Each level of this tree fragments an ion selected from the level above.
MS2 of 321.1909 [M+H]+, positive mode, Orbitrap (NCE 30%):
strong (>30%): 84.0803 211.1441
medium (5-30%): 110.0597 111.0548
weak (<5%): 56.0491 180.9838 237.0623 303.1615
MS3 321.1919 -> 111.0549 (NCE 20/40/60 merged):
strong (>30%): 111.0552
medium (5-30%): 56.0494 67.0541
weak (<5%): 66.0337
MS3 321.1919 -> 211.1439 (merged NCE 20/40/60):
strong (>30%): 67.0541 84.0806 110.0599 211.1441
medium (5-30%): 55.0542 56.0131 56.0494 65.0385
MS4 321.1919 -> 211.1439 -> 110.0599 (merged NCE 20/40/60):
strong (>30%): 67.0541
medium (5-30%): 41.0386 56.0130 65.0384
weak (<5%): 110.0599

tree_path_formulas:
C16H25N4O3+ -(C11H18N2O2)-> C5H7N2O+
C16H25N4O3+ -(C5H6N2O)-> C11H19N2O2+ -(C5H11NO)-> C6H8NO+
Which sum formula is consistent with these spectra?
C16H24N4O3
Structure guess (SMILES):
Cc1cnc(OC2CCN(C(=O)NCC3CCCO3)CC2)nc1
